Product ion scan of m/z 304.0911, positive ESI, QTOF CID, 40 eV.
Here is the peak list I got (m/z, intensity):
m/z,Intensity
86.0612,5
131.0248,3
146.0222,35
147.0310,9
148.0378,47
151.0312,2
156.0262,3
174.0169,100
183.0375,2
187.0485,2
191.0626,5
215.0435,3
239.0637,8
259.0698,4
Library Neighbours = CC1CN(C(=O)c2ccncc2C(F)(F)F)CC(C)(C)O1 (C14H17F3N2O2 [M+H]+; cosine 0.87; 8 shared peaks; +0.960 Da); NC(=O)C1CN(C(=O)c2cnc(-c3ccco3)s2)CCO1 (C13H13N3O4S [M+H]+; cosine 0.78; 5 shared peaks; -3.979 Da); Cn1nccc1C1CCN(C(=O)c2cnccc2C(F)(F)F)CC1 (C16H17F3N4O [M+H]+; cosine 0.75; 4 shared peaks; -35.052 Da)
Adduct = [M+H]+
Neutral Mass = 303.0831
Formula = C12H12F3N3O3
Smiles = FC(F)(F)c1cnccc1C(=O)N1CCOC(C(N)=O)C1
